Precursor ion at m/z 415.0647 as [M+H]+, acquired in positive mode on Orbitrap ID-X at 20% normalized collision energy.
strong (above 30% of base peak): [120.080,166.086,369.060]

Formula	C20H19BrN2O3
Neutral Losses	CH2O2 (formic acid (or H2O + CO)) to 369.060
Diagnostic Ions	120.080 = phenylalanine immonium
Smiles	C(Cc1ccccc1)(NC(=O)CCn1ccc2cc(Br)ccc21)C(=O)O
